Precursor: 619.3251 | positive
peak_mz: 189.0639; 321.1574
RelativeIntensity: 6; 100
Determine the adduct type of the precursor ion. [2M+Na]+. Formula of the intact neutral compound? C18H22N2O2. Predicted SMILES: Cc1ccc(C)c(C(C)N(C)C(=O)c2c[nH]c(C)cc2=O)c1. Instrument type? Bruker timsTOF Pro 2. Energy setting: 20/40/60 eV combined. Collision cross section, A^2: 260.8.
